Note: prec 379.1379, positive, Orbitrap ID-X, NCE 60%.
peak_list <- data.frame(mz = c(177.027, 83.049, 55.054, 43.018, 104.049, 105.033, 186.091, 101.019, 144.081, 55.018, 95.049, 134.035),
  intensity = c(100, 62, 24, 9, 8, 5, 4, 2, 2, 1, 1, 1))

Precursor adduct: [M+H]+
Fragment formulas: 186.091 C12H12NO+; 177.027 C6H4F3N2O+; 43.018 C2H3O+
Fragment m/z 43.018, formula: C2H3O+
Which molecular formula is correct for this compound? C18H17F3N4O2
Functional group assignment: amide; benzene ring; pyrazole; trifluoromethyl
What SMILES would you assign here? Cc1oc(-c2ccccc2)nc1CCNC(=O)c1cn(C)nc1C(F)(F)F
